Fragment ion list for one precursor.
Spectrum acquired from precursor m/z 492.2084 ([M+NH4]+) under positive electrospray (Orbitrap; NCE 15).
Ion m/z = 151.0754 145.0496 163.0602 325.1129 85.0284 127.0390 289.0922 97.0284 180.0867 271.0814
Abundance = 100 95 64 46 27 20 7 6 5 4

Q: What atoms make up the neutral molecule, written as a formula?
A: C21H30O12
Q: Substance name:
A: 3,4-Dihydroxyallylbenzene 3,4-di-O-glucoside
Q: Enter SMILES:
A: C=CCc1ccc(OC2OC(CO)C(O)C(O)C2O)c(OC2OC(CO)C(O)C(O)C2O)c1
